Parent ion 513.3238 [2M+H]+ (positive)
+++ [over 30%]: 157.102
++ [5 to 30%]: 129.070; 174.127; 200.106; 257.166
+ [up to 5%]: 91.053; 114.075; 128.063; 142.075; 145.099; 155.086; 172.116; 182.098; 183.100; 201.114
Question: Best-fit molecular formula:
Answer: C16H20N2O
Question: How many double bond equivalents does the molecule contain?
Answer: 8
Question: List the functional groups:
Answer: urea; benzene ring
Question: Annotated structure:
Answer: O=C(NCC1CC12CCc1ccccc12)NC1CC1
Question: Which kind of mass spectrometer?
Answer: Bruker timsTOF Pro 2
Question: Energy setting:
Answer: 40 eV
Question: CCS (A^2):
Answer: 233.4
